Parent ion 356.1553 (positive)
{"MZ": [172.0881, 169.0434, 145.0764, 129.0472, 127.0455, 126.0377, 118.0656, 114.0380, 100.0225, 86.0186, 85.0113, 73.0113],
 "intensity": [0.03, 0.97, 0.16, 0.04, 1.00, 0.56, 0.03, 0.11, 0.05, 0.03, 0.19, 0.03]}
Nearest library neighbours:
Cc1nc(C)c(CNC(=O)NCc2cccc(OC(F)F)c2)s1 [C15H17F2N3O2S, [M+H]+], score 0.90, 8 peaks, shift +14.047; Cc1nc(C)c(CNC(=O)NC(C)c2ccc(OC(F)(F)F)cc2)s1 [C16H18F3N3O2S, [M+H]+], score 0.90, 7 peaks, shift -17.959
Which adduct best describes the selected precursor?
[M+H]+
Formulas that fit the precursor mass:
C18H21N5OS (+3.8 ppm), C16H23FN3O3P (+5.4 ppm), C14H24ClF6N (-6.0 ppm), C17H20F3N3O2 (-7.7 ppm), C12H26ClN5O3S (+10.0 ppm); 58 CHNOPSFCl formulas within 10 ppm
Formula:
C18H21N5OS
Formula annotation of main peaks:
169.0434 C7H9N2OS+, 145.0764 C9H9N2+, 127.0455 C6H9NS+, 126.0377 C6H8NS+, 114.0380 C5H8NS+
Structure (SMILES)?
Cc1nc(C)c(CNC(=O)N2CCN(c3ccccc3C#N)CC2)s1
What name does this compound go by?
4-(2-cyanophenyl)-N-[(2,4-dimethyl-1,3-thiazol-5-yl)methyl]piperazine-1-carboxamide
Instrument:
Bruker timsTOF Pro 2
Which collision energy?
60 eV
